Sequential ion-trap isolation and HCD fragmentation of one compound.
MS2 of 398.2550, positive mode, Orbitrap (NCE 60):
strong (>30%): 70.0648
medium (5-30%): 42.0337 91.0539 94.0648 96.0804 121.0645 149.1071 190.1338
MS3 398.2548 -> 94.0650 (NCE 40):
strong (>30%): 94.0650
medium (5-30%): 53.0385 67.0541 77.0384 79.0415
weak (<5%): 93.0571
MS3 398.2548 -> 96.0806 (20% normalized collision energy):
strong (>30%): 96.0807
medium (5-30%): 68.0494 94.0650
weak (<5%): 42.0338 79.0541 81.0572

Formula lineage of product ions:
C22H32N5O2+ -(C16H24N4O2)-> C6H8N+
C22H32N5O2+ -(C16H22N4O2)-> C6H10N+
{"adduct": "[M+H]+", "formula": "C22H31N5O2", "smiles": "COc1ccccc1CNC(=O)CN1CCC(c2nc(C)n3c2CNCC3)CC1"}
